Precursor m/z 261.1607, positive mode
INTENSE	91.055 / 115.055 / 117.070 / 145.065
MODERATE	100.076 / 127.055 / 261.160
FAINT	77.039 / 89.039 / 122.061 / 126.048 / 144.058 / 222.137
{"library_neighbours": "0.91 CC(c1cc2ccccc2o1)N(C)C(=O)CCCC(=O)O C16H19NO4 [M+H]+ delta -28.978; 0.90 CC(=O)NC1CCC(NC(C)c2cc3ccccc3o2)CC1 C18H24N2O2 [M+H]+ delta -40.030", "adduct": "[M+H]+", "neutral_mass": "260.1525", "formula": "C15H20N2O2", "fragments": "145.065 C10H9O+, 127.055 C10H7+, 117.070 C9H9+, 115.055 C9H7+, 100.076 C5H10NO+, 91.055 C7H7+", "groups": "urea, benzene ring, alkyne", "smiles": "C#CCOc1ccccc1CNC(=O)N(C)C(C)C", "instrument": "Bruker timsTOF Pro 2", "collision_energy": "20/40/60 eV combined"}
